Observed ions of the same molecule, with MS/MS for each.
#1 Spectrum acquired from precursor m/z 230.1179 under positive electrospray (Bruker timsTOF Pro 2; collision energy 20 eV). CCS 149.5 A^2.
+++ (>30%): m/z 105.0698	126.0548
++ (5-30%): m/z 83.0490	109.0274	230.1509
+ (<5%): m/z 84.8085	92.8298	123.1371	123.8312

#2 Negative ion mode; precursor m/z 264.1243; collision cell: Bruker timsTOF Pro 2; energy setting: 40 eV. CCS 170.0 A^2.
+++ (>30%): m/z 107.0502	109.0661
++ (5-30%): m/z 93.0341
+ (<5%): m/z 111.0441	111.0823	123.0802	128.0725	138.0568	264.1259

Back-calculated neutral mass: 265.1318 from 230.1179 as [M+H-2H2O]+; 265.1316 from 264.1243 as [M-H]-.
formula	C14H19NO4
fragments	from the [M-H]- precursor, 111.0823 C7H11O-, 109.0661 C7H9O-, 107.0502 C7H7O-, 93.0341 C6H5O-
smiles	CCc1cc(C)c(C(=O)NC(C)(C(=O)O)C2CC2)o1
name	2-cyclopropyl-2-[(5-ethyl-3-methylfuran-2-yl)formamido]propanoic acid
